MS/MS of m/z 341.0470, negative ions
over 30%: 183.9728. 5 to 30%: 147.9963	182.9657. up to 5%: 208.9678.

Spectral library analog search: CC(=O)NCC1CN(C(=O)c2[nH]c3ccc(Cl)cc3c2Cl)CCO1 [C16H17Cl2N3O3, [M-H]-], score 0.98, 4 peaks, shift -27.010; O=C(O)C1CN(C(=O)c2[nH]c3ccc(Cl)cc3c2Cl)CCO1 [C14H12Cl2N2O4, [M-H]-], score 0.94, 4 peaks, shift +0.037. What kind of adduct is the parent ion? [M-H]-. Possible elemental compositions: C8H15ClF4N4O2S (+0.7 ppm), C15H16Cl2N2O3 (+1.4 ppm), C12H17Cl2FN2O4 (-1.9 ppm), C8H18ClF2N2O6P (-4.8 ppm), C14H7FN6O4 (+8.8 ppm); 130 CHNOPSFCl formulas within 10 ppm. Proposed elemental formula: C15H16Cl2N2O3. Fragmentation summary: 183.9728 C8H4Cl2N-, 182.9657 C8H3Cl2N-, 147.9963 C8H3ClN-. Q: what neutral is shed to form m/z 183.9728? C7H11NO3. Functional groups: amide; methoxy; benzene ring; indole; morpholine; aryl chloride. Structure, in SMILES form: COCC1CN(C(=O)c2[nH]c3ccc(Cl)cc3c2Cl)CCO1. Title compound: 3,5-dichloro-2-[2-(methoxymethyl)morpholine-4-carbonyl]-1H-indole. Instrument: Bruker timsTOF Pro 2. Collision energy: 60 eV. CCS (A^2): 176.8.
